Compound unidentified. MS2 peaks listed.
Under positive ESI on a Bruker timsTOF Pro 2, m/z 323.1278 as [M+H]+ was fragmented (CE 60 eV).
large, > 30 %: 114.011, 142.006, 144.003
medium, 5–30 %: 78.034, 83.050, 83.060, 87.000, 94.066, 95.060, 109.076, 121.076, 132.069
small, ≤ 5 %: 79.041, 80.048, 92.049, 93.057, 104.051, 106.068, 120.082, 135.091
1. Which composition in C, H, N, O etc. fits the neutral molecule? C15H19ClN4O2
2. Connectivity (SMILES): Cn1cc(C2CC(NC(=O)c3cc(Cl)cn3C)CCO2)cn1
